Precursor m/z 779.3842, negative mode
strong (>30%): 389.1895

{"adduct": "[2M-H]-", "formula": "C21H27FN2O4", "rdbe": "9", "instrument": "Bruker timsTOF Pro 2", "collision_energy": "20/40/60 eV combined", "ccs": "278.7"}
